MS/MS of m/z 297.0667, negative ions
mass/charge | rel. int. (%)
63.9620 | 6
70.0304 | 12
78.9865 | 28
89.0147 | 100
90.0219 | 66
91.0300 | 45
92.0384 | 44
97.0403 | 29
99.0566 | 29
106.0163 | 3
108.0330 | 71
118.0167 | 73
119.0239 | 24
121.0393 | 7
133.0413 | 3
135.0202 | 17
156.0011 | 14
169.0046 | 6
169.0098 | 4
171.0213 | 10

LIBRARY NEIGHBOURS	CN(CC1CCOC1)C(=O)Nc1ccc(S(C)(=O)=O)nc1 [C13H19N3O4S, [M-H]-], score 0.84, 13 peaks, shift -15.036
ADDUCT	[M-H]-
FORMULA	C11H14N4O4S
FRAGMENTS	108.0330 C5H4N2O-; 97.0403 C4H5N2O-; 92.0384 C5H4N2-; 91.0300 C5H3N2-; 89.0147 C5HN2-
SMILES	CS(=O)(=O)c1ccc(NC(=O)N2CCNC(=O)C2)cn1
NAME	N-(6-methanesulfonylpyridin-3-yl)-3-oxopiperazine-1-carboxamide
INSTRUMENT	Bruker timsTOF Pro 2
COLLISION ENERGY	60 eV
CCS	169.8
